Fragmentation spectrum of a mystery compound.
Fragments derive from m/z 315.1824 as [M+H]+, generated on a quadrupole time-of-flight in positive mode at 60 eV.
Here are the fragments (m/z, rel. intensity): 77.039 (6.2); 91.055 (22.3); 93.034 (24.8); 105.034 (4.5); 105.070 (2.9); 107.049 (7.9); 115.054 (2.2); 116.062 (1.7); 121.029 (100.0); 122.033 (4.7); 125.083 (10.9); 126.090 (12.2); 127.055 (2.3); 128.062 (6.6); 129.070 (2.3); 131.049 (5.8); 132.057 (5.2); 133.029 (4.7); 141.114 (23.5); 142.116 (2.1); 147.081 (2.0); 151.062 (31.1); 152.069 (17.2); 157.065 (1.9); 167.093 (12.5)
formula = C17H22N4O2
smiles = O(c1ccccc1C(=O)Nc1nc(C(C)C)nn1C)C1CCC1
